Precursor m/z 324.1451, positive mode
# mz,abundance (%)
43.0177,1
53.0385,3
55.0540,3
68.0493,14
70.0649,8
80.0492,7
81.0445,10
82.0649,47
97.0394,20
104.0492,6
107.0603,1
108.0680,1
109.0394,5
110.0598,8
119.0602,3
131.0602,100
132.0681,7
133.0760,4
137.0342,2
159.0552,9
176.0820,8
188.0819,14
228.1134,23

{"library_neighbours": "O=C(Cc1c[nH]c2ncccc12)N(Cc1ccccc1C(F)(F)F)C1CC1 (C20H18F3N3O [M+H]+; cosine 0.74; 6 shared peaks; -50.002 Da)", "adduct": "[M+H]+", "formula": "C17H17N5O2", "fragments": "228.1134 C13H14N3O+, 131.0602 C8H7N2+, 82.0649 C5H8N+", "rdbe": "12", "smiles": "C1(Oc2cnccn2)CCN(C(=O)Cn2cnc3ccccc32)C1", "instrument": "Orbitrap ID-X", "collision_energy": "NCE 60%"}
